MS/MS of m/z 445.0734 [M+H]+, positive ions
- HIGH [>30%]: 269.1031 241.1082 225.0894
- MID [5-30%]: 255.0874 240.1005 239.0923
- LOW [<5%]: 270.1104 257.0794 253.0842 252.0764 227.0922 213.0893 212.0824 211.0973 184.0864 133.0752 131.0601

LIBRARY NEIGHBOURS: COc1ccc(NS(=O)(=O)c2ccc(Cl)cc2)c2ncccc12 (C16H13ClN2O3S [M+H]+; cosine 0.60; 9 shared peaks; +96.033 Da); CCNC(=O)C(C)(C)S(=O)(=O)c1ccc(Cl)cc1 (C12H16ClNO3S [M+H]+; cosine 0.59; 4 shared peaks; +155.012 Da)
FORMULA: C20H17ClN4O4S
PRECURSOR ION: C20H18ClN4O4S+
RDBE: 14
GROUPS: methoxy, aniline nitrogen, sulfonamide, benzene ring, imidazole, aryl chloride
SMILES: COc1ccc2nc(-c3ccc(OC)c(NS(=O)(=O)c4ccccc4Cl)c3)cn2n1
INSTRUMENT: Orbitrap ID-X
COLLISION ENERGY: NCE 60
